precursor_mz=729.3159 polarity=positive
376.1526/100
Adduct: [2M+Na]+
Formula: C21H23NO4
Fragments: 376.1526 C21H23NNaO4+
Instrument: Bruker timsTOF Pro 2
Collision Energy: 60 eV
Ccs: 255.7
